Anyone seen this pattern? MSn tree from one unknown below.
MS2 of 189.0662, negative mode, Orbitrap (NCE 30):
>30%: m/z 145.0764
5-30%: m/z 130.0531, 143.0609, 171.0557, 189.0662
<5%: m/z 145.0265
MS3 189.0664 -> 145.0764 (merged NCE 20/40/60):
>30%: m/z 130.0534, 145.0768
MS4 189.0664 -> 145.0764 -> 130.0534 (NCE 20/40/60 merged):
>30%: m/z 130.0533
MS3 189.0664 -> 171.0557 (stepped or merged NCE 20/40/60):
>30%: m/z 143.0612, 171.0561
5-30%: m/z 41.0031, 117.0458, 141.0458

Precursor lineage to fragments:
C10H9N2O2- -(CO2)-> C9H9N2- -(CH3)-> C8H6N2-
C10H9N2O2- -(H2O)-> C10H7N2O-
1. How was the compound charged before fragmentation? [M-H]-
2. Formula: C10H10N2O2
3. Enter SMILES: O=C(O)CCc1nc2ccccc2[nH]1
4. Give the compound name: Procodazole
